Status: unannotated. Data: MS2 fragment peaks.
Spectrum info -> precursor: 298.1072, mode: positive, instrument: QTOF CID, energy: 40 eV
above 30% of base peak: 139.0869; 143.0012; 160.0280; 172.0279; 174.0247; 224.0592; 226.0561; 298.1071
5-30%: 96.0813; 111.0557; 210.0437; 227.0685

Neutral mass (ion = [M+H]+): 298.1072 - 1.0073 = 297.0999 Da.
Filtering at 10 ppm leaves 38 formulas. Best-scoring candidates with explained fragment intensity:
C12H16ClN5O2 +2.3 ppm, 93%
C11H16N5O3P +2.9 ppm, 93%
C10H15N7O2S -2.9 ppm, 88%
C10H12FN7O3 +4.6 ppm, 88%
Although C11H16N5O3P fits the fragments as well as C12H16ClN5O2 does, the formula is C12H16ClN5O2 (+2.3 ppm, RDBE 7).
Formulas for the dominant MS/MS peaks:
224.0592 C10H11ClN3O+, loss of C2H6N2O
210.0437 C9H9ClN3O+, loss of C3H8N2O
172.0279 C6H7ClN3O+, loss of C6H10N2O
160.0280 C5H7ClN3O+, loss of C7H10N2O
143.0012 C5H4ClN2O+, loss of C7H13N3O
139.0869 C7H11N2O+, loss of C5H6ClN3O
111.0557 C5H7N2O+, loss of C7H10ClN3O
Substructure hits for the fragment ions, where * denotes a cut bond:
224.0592 *C1CCN(c2nc(OC)ncc2Cl)CC1*
160.0280 *N(*)c1nc(OC)ncc1Cl
143.0012 *c1nc(OC)ncc1Cl
139.0869 *CCC1C(C*)NC(=O)N1C
The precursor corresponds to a C12H16ClN5O2 species with structure c1(OC)ncc(Cl)c(N2CCC3C(C2)NC(=O)N3C)n1.
